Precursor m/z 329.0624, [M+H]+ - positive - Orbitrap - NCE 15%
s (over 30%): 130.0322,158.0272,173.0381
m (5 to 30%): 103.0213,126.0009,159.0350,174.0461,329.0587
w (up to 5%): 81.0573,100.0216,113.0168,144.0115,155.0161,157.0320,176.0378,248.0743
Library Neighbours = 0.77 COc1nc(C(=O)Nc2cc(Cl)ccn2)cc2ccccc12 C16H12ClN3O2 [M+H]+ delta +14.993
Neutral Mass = 328.0551
Formula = C13H16N2O4S2
Fragments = 173.0381 C6H9N2O2S+; 158.0272 C6H8NO2S+; 130.0322 C5H8NOS+
Rdbe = 7
Smiles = c1cc(C)ccc1S(=O)(=O)NN=C1CSC(C(=O)OC)C1
